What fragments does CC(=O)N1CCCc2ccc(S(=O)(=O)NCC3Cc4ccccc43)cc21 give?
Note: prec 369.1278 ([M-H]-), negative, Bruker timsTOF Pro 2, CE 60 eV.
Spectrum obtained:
abundant, above 30% of base peak:
174.093 [C11H12NO-] 131.074 [C9H9N-] 211.055
less abundant, 5-30%:
195.036 [C9H9NO2S-] 130.067 [C9H8N-] 79.982 [H2NO2S-] 194.028 [C9H8NO2S-] 209.039 [C9H9N2O2S-] 147.092 63.963 [O2S-] 105.070 [C8H9-] 148.077 [C9H10NO-] 78.973 [HNO2S-] 196.044 [C9H10NO2S-] 119.062
low abundance, below 5%:
84.045 [C4H6NO-] 209.045 143.060
